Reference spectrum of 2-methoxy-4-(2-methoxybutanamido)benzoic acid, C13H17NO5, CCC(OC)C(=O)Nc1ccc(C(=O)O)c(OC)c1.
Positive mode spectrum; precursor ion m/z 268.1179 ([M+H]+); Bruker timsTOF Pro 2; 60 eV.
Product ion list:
73.066, 26 = C4H9O+; 78.034, 12; 79.042, 100; 81.033, 10 = C5H5O+; 90.034, 27 = C6H4N+; 92.052, 33; 94.066, 22 = C6H8N+; 107.037, 93 = C6H5NO+; 118.029, 10 = C7H4NO+; 118.065, 30; 133.016, 14 = C7H3NO2+; 135.031, 39 = C7H5NO2+; 150.055, 13 = C8H8NO2+; 190.086, 17 = C11H12NO2+
